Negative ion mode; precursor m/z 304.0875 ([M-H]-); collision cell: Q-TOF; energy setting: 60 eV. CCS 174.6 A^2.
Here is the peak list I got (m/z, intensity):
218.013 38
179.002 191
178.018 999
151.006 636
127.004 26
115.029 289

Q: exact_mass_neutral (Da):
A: 305.0931
Q: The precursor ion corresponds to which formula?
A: C15H15ClN3O2-
Q: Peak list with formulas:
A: 218.013 C10H5ClN3O-; 178.018 C8H5ClN3-
Q: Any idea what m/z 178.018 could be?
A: C8H5ClN3-
Q: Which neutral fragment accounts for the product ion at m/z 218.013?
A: C5H10O
Q: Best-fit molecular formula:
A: C15H16ClN3O2
Q: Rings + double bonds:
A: 9
Q: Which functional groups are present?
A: amide, pyridine, aryl chloride
Q: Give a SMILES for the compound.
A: O=C(CCC1CCOC1)Nc1ccc2cc(Cl)cnc2n1
